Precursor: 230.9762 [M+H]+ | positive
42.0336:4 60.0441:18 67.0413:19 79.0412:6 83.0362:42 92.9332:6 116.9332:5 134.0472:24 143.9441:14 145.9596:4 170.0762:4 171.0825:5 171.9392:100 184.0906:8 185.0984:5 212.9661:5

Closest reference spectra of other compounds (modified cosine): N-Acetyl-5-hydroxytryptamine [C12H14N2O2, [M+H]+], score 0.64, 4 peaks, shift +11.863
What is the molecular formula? C7H7BrN2O2
Product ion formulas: 212.9661 C7H6BrN2O+; 171.9392 C5H3BrNO+; 145.9596 C4H5BrN+; 143.9441 C4H3BrN+; 134.0472 C7H6N2O+; 79.0412 C5H5N+; 67.0413 C4H5N+; 60.0441 C2H6NO+
Groups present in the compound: lactam, alcohol, aryl bromide
State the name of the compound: Mukanadin C
Annotation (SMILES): O=C1NCC(O)n2cc(Br)cc21
Has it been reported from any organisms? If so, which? Agelas nakamurai
Instrument: Orbitrap ID-X
CE: NCE 60%
